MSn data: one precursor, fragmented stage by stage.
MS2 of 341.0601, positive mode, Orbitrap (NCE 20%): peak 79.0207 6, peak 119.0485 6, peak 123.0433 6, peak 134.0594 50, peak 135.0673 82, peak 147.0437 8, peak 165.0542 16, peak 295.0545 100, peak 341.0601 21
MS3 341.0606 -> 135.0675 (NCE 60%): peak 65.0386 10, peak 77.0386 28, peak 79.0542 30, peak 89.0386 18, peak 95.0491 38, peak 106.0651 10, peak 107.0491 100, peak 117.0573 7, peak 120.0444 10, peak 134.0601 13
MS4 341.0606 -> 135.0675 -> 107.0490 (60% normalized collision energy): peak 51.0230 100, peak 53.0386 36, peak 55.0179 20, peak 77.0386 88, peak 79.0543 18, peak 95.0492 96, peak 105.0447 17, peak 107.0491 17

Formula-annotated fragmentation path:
C14H14FN2O5S+ -(C6H5FNO4S)-> C8H9NO+ -(CH2N)-> C7H7O+
{"adduct": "[M+H]+", "formula": "C14H13FN2O5S", "smiles": "O=C(O)C(Cc1ccc(O)cc1)NS(=O)(=O)c1cncc(F)c1"}
